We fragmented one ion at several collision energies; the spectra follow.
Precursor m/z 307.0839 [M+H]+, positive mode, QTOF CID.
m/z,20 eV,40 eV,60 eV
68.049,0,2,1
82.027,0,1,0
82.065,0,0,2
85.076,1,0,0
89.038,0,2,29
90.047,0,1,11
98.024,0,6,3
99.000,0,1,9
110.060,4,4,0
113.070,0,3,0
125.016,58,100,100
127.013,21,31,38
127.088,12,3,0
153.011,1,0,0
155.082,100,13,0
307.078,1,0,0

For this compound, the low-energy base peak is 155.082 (C7H11N2O2+) and the high-energy base peak is 125.016 (C7H6Cl+).
Q: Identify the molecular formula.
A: C15H15ClN2O3
Q: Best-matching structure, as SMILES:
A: O=C1CC(N(C(=O)Cc2ccccc2Cl)C2CC2)C(=O)N1
